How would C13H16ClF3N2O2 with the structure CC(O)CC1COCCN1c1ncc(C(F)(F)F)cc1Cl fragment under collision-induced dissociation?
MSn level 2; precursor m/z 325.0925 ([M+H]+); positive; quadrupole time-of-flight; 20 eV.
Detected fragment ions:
223.025:37,265.035:100,307.082:23,325.093:44
